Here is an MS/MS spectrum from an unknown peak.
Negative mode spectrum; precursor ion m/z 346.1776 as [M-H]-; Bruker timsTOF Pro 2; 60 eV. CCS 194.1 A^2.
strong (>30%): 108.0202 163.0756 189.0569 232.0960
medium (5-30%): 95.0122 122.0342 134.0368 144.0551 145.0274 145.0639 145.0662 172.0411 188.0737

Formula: C18H25N3O4
Smiles: CN(C)C(=O)N1CCN(C(=O)c2ccc3c(c2O)OC(C)(C)C3)CC1
Name: 4-(7-hydroxy-2,2-dimethyl-2,3-dihydro-1-benzofuran-6-carbonyl)-N,N-dimethylpiperazine-1-carboxamide
